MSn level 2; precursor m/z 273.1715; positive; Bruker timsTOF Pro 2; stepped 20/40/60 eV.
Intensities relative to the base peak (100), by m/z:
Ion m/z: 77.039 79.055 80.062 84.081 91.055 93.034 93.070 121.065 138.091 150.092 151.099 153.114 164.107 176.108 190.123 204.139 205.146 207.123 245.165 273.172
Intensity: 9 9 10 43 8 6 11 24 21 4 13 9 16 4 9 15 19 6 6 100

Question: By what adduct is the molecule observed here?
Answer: [M+H]+
Question: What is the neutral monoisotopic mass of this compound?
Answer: 272.1637
Question: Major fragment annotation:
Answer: 205.146 C11H17N4+, 164.107 C10H14NO+, 138.091 C8H12NO+, 121.065 C8H9O+, 84.081 C5H10N+
Question: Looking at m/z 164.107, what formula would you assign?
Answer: C10H14NO+
Question: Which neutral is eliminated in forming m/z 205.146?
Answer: C4H4O
Question: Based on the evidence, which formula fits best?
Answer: C15H20N4O
Question: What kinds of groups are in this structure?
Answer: amide; pyrrolidine
Question: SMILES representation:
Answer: O=C(C1CC2C=CC1C2)N1CCCC1Cn1ccnn1
